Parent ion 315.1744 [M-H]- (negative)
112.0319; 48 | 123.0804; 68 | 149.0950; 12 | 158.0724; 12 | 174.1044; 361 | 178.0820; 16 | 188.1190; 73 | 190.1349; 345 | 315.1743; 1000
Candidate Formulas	C16H21FN6 (+1.6 ppm), C10H23F3N6O2 (-5.6 ppm), C11H24N8OS (+7.3 ppm); 23 CHNOPSFCl formulas within 10 ppm
Formula	C16H21FN6
Smiles	CC(C)c1n[nH]c(C2CN(c3cc(F)ncn3)CC2C2CC2)n1
Instrument	Bruker timsTOF Pro 2
Collision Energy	20/40/60 eV combined
Ccs	180.1
